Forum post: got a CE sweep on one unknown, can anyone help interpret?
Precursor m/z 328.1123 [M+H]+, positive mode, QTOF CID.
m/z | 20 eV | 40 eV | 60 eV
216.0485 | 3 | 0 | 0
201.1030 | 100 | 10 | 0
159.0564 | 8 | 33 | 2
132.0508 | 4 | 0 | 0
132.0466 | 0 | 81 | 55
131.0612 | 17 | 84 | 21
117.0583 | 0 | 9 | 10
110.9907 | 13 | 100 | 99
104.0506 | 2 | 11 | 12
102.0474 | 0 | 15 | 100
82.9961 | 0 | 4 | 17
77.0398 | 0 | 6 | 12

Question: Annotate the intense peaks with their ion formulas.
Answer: 201.1030 C12H13N2O+, 159.0564 C9H7N2O+, 131.0612 C8H7N2+, 117.0583 C8H7N+, 110.9907 C5H3OS+, 104.0506 C7H6N+, 82.9961 C4H3S+, 77.0398 C6H5+
Question: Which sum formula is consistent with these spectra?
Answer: C17H17N3O2S
Question: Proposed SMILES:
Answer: CCCc1nc(C(NC(=O)c2ccsc2)c2ccccc2)no1
